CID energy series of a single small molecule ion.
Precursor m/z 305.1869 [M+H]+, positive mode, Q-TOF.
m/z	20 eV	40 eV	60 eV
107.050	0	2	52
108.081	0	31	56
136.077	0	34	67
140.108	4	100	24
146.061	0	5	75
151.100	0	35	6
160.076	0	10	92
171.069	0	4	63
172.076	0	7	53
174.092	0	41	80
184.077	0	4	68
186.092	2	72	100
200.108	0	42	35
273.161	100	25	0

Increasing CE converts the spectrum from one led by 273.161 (C16H21N2O2+) to one led by 186.092 (C12H12NO+).
1. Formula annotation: C17H24N2O3
2. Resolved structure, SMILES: COC(CN1CCC(c2nc3cccc(C)c3o2)CC1)OC
